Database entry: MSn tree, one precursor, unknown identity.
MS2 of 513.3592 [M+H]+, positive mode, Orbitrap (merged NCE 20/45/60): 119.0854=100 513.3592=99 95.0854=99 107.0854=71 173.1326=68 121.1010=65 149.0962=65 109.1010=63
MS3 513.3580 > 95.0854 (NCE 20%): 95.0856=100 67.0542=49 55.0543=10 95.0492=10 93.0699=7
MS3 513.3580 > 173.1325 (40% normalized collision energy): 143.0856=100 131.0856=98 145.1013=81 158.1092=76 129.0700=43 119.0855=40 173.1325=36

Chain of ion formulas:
C32H49O5+ -(C25H38O5)-> C7H11+
C32H49O5+ -(C19H32O5)-> C13H17+
Question: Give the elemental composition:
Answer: C32H48O5
Question: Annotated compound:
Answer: AKBA
Question: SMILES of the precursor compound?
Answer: CC(=O)OC1CCC2(C)C(CCC3(C)C2C(=O)C=C2C4C(C)C(C)CCC4(C)CCC23C)C1(C)C(=O)O
